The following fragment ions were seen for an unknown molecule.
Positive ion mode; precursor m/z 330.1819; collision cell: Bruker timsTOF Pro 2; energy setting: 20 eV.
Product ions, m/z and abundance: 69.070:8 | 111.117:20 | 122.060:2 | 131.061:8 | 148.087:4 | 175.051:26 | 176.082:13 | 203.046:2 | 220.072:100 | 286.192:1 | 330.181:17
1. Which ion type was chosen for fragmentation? [M+H]+
2. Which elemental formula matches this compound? C18H23N3O3
3. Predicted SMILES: CC1CCCC(NC(=O)COc2nnc(-c3ccccc3)o2)C1C
